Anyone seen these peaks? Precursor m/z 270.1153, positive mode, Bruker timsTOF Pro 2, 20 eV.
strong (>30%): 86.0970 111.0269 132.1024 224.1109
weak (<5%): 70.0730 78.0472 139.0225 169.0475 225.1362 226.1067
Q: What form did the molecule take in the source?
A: [M+H]+
Q: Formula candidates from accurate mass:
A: C13H19NO3S (-2.0 ppm), C10H20FNO4S (-6.3 ppm), C13H16FNO4 (+6.3 ppm), C8H14F3N5O2 (-7.2 ppm); 18 CHNOPSFCl formulas within 10 ppm
Q: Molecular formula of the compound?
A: C13H19NO3S
Q: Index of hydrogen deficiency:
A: 5
Q: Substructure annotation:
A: carboxylic acid; amide; thiophene
Q: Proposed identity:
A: (2S,3S)-3-methyl-2-[2-(5-methylthiophen-2-yl)acetamido]pentanoic acid
Q: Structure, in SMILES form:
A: CCC(C)C(NC(=O)Cc1ccc(C)s1)C(=O)O
